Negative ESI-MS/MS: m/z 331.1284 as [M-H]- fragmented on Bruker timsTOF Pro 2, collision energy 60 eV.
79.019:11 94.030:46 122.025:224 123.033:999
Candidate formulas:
C10H23ClF2N6S (-1.4 ppm), C11H21N6O4P (-1.5 ppm), C15H19F3N2O3 (+2.7 ppm), C8H25ClN8S2 (+7.4 ppm), C13H19ClF2N6 (+8.7 ppm); 61 CHNOPSFCl formulas within 10 ppm
Which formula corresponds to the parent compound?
C15H19F3N2O3
SMILES:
COc1ccc(O)c(NC(=O)CN2CCC(C(F)(F)F)CC2)c1
